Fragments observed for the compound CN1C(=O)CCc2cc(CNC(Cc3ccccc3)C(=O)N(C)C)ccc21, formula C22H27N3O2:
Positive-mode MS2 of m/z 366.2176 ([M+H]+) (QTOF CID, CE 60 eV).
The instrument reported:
strong (>30%): 146.0970 [C10H12N+] 174.0919 [C11H12NO+]
medium (5-30%): 145.0890 [C10H11N+] 130.0659 [C9H8N+] 131.0736 [C9H9N+] 144.0814 [C10H10N+]
weak (<5%): 132.0813 [C9H10N+]
CCS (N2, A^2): 192.2
